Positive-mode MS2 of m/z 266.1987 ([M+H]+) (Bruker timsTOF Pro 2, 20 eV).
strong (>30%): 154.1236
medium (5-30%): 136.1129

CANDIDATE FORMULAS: C10H24FN5O2 (+0.1 ppm), C12H28ClN3O (-2.5 ppm), C13H23N5O (+4.4 ppm), C10H27N5OS (-8.3 ppm), C12H27NO5 (+9.4 ppm); 6 CHNOPSFCl formulas within 10 ppm
FORMULA: C13H23N5O
SMILES: C1(O)CCN(Cc2nnnn2C(C)C)C12CCCC2
